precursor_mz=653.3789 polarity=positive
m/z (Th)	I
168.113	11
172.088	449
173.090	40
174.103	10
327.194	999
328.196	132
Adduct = [2M+H]+
Formula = C17H22N6O
Precursor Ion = C34H45N12O2+
Smiles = CN1C(=O)NC2CN(Cc3cn(C)nc3-c3ccncc3)CCC21
Instrument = Bruker timsTOF Pro 2
Collision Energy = stepped 20/40/60 eV
Ccs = 255.8
